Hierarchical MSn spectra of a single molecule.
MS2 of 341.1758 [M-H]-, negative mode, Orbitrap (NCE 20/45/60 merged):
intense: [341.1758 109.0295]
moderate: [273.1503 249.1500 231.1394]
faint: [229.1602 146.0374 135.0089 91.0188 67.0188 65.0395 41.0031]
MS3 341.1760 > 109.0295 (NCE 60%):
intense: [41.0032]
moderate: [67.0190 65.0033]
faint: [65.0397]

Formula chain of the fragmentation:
C21H25O4- -(C15H20O2)-> C6H5O2-
{"formula": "C21H26O4", "smiles": "O=C(CCCCCCCCc1ccc(O)cc1)c1c(O)cccc1O", "name": "Malabaricone B"}
